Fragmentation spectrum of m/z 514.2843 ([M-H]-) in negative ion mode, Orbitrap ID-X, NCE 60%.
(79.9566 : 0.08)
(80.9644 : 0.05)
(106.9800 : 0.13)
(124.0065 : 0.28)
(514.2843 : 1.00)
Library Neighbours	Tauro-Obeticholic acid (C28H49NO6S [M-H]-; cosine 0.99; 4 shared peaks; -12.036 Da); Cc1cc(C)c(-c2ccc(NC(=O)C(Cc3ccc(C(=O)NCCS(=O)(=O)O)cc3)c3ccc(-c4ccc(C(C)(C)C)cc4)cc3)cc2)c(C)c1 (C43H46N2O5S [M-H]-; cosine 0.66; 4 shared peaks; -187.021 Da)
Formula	C26H45NO7S
Fragments	124.0065 C2H6NO3S-, 106.9800 C2H3O3S-, 80.9644 HO3S-, 79.9566 O3S-
Diagnostic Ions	124.0065 = taurine, 79.9566 = SO3 radical anion
Rdbe	5
Class	Lipids and lipid-like molecules / Steroids and steroid derivatives
Np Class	Terpenoids / Steroids
Smiles	CC(CCC(=O)NCCS(=O)(=O)O)C1CCC2C3C(O)CC4CC(O)CCC4(C)C3CC(O)C12C
Name	Taurocholic acid
Reported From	Homo sapiens
